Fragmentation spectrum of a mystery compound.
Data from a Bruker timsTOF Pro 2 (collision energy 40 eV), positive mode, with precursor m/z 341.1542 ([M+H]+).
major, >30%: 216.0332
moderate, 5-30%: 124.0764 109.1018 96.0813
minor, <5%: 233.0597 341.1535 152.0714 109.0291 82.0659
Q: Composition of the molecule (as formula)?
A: C16H24N2O4S
Q: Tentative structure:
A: Cc1oc(S(=O)(=O)N(C)C)cc1C(=O)N1CCC2CCCCC21
